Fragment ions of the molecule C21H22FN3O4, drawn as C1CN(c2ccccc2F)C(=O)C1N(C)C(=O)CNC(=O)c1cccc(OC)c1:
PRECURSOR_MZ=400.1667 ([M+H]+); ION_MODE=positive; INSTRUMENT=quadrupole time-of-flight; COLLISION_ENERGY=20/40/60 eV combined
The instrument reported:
77.0392   0.09
92.0261   0.05
95.0832   0.02
107.0488   0.17 = C7H7O+
121.0648   0.03
124.0558   0.76 = C7H7FN+
135.0447   0.53
162.0913   0.04 = C10H12NO+
181.1152   0.07 = C10H14FN2+
191.0993   0.03 = C11H12FN2+
209.1092   1.00 = C11H14FN2O+
210.1070   0.02
Collision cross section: 206.7
